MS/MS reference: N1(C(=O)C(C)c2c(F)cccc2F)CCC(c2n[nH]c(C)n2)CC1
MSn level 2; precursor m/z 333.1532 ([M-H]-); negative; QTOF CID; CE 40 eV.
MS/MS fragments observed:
below 5%: [136.088, 108.058, 121.065]
5-30%: [164.051, 163.099]
above 30% of base peak: [165.114]
CCS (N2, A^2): 183.1
